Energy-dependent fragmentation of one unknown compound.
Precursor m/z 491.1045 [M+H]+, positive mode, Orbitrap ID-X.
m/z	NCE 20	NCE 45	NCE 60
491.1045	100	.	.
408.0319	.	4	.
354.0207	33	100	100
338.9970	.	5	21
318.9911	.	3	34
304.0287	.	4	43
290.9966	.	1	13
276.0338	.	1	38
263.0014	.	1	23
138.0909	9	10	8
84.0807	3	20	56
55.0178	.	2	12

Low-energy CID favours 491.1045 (C23H22Cl2FN4O3+), whereas high-energy CID favours 354.0207 (C15H11Cl2FN3O2+).
- Assign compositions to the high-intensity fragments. 354.0207 C15H11Cl2FN3O2+, 304.0287 C14H8ClFN3O2+, 84.0807 C5H10N+, 55.0178 C3H3O+
- Formula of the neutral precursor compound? C23H21Cl2FN4O3
- Ontology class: Diazanaphthalenes / Benzodiazines
- Annotated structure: C=CC(=O)N1CCC(Oc2cc3c(Nc4ccc(Cl)c(Cl)c4F)ncnc3cc2OC)CC1
- State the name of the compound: Poziotinib
